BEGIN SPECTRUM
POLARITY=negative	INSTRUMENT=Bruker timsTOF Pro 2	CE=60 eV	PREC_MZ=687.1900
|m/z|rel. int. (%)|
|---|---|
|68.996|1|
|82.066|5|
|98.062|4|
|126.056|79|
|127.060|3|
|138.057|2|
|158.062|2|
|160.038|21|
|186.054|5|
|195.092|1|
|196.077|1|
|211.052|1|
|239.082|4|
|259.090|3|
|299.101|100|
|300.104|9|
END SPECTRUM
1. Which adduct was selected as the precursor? [2M-H]-
2. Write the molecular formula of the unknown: C15H15F3N2O4
3. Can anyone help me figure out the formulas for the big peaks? 186.054 C9H7F3N-; 160.038 C7H5F3N-; 126.056 C6H8NO2-
4. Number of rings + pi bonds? 8
5. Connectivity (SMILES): CC(C(=O)O)C(=O)NC1CCN(c2ccccc2C(F)(F)F)C1=O
